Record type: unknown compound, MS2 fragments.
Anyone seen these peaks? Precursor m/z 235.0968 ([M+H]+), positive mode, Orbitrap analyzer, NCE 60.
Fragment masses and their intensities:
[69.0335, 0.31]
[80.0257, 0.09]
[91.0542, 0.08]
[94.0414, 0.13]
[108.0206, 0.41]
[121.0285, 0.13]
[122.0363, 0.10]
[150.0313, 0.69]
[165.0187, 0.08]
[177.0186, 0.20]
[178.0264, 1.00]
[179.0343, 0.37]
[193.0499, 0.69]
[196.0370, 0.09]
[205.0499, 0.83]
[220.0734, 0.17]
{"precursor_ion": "C13H15O4+", "formula": "C13H14O4", "rdbe": "7", "groups": "ketone; methoxy; benzene ring", "smiles": "COc1cc2c(c3c1C(=O)CC(C)O3)CCO2", "name": "Antibiotic LL-D253gamma"}
